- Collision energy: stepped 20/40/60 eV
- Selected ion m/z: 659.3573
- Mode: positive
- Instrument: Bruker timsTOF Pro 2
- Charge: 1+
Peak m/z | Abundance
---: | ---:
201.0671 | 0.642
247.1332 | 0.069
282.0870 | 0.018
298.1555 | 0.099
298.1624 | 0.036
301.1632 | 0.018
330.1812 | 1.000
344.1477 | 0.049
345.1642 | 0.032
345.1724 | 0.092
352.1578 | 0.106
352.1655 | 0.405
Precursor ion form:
[2M+H]+
Give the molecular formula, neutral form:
C18H23N3O3
Identify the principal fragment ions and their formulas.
330.1812 C18H24N3O3+, 298.1555 C17H20N3O2+, 201.0671 C11H9N2O2+
Which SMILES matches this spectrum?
N1(C(=O)c2ccccc2Oc2cnn(C)c2)CCCC(OC)CC1
